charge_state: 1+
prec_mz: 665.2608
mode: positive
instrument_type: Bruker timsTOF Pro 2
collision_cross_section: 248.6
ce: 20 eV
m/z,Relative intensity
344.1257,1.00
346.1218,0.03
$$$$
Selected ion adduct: [2M+Na]+. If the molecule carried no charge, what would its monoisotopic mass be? 321.1356. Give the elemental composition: C15H20ClN5O.
